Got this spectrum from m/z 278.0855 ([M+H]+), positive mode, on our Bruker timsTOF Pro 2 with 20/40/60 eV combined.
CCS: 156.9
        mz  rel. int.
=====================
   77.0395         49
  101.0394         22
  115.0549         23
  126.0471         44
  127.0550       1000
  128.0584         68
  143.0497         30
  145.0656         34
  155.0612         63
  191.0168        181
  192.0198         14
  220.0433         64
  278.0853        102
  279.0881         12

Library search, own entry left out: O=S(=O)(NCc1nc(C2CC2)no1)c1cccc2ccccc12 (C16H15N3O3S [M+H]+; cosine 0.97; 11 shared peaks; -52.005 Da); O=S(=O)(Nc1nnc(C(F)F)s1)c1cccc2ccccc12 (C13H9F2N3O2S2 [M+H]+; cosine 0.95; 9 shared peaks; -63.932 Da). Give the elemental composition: C14H15NO3S. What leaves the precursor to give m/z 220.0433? C3H6O. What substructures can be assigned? alcohol, sulfonamide, benzene ring. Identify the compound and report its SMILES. O=S(=O)(c1cccc2ccccc12)N1CC(CO)C1.
